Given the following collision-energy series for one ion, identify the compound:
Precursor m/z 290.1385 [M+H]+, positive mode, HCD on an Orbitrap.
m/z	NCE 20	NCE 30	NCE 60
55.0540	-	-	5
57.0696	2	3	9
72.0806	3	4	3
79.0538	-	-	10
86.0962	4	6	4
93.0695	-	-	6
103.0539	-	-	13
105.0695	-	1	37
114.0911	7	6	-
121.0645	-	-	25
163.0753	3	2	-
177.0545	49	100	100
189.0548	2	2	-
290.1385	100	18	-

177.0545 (C10H9O3+) becomes the base peak at high energy, while 290.1385 (C16H20NO4+) holds that role at low energy.
fragments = 177.0545 C10H9O3+; 103.0539 C8H7+
formula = C16H19NO4
smiles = Cc1cc(=O)oc2cc(OCC(=O)NCC(C)C)ccc12
